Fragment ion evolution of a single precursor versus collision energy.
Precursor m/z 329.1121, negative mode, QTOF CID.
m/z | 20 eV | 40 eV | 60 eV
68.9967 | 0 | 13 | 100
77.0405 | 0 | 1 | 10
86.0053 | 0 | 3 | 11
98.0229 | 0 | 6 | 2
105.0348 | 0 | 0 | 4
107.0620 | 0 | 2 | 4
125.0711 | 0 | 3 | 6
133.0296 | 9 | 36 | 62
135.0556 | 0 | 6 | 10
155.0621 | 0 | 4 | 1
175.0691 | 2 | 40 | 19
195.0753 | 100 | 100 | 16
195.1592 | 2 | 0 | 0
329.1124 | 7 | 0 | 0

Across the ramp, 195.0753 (C7H10F3N2O-) is the base peak at the low end and 68.9967 (CF3-) at the high end.
Adduct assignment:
[M-H]-
Q: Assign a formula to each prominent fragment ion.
195.0753 C7H10F3N2O-, 175.0691 C7H9F2N2O-, 133.0296 C8H5O2-, 86.0053 C3HFNO-, 68.9967 CF3-
Formula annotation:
C15H17F3N2O3
Resolved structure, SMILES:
O=C(NCC(F)(F)F)C1CCCN1C(=O)Cc1ccccc1O
